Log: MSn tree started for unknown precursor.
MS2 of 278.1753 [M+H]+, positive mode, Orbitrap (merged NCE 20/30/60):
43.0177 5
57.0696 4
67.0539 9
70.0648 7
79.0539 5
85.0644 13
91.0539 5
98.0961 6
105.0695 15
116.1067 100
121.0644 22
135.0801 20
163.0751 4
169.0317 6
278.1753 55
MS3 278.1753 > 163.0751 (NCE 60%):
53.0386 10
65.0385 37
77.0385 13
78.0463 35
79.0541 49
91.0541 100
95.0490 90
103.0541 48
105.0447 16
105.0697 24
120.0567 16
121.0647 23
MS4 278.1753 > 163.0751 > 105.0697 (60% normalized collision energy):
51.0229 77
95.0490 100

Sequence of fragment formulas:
C16H24NO3+ -(C6H13NO)-> C10H11O2+ -(C2H2O2)-> C8H9+
Formula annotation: C16H23NO3
Output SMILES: COc1cccc(CCC(=O)N(C)CC2CCCO2)c1
